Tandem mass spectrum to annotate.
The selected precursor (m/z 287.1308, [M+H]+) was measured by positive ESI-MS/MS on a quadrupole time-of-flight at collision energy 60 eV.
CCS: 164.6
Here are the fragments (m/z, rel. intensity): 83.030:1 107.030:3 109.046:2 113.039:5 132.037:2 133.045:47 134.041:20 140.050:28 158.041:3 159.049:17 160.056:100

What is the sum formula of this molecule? C15H15FN4O. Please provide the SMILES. CCCc1nnc(NCc2cc(F)cc3cccnc23)o1.
